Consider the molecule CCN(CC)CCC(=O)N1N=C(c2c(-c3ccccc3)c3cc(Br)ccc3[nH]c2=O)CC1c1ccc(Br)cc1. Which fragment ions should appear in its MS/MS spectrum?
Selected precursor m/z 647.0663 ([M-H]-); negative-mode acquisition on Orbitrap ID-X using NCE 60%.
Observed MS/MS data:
78.9184 999 Br-
297.9866 24 C15H9BrNO-
322.9814 69 C16H8BrN2O-
501.9550 59 C24H14Br2N3-
